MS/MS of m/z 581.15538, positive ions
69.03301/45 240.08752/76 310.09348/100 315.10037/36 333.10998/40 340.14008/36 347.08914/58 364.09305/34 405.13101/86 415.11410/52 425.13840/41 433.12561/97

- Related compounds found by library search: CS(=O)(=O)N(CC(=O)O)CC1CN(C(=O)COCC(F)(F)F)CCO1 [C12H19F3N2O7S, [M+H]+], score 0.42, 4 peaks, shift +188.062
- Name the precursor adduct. [M+H]+
- Mass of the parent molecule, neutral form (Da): 580.1483
- Provide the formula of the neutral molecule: C23H26FN6O9P
- Precursor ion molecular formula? C23H27FN6O9P+
- Formula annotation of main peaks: 433.12561 C21H17N6O5+, 69.03301 C4H5O+
- Propose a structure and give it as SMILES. COc1cc(Nc2ncc(F)c(Nc3ccc4c(n3)N(COP(=O)(O)O)C(=O)C(C)(C)O4)n2)cc(OC)c1OC
- Library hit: Fostamatinib
- Instrument: Orbitrap ID-X
- Energy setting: NCE 60
